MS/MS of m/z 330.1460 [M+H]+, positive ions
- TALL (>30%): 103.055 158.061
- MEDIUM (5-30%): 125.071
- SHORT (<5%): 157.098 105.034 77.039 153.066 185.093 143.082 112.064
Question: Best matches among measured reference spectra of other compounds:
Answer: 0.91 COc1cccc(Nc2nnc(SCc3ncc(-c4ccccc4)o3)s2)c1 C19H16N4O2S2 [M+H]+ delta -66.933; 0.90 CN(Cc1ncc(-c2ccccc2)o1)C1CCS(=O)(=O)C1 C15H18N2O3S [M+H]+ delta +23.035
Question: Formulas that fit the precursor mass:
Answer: C11H21F2N3O6 (-3.4 ppm), C17H19N3O4 (+3.5 ppm), C13H23F3NO3P (+6.0 ppm), C18H20FN3S (+7.7 ppm), C10H24FN5O2S2 (+9.7 ppm); 46 CHNOPSFCl formulas within 10 ppm
Question: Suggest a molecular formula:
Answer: C17H19N3O4
Question: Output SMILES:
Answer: n1cc(-c2ccccc2)oc1CN1CCNC(=O)C1CC(=O)OC
Question: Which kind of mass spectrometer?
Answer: Bruker timsTOF Pro 2
Question: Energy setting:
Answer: 40 eV
